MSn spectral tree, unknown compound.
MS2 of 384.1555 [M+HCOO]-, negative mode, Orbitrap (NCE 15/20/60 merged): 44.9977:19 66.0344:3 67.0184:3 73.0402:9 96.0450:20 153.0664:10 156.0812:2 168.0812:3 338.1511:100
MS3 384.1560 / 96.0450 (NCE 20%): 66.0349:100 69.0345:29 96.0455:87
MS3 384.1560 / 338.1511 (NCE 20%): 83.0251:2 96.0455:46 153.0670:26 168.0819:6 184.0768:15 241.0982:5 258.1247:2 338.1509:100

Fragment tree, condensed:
C20H22N3O5-, minus C15H16N2O4 gives C5H6NO-
C20H22N3O5-, minus CH2O2 gives C19H20N3O3-
1. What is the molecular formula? C19H21N3O3
2. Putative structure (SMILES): O=C(CCCc1c[nH]c2ccccc12)NCC(=O)NCc1ccco1
3. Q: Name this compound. N-({[(furan-2-yl)methyl]carbamoyl}methyl)-4-(1H-indol-3-yl)butanamide
